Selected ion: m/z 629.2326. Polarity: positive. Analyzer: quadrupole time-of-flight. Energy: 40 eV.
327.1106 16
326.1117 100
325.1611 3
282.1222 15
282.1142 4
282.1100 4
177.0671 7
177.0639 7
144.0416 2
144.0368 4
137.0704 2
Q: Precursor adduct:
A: [2M+Na]+
Q: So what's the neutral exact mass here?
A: 303.1219
Q: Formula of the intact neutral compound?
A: C15H17N3O4
Q: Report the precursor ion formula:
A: C30H34N6NaO8+
Q: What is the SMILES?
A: CCc1nn(C)cc1C(=O)N1CCc2occc2C1C(=O)O
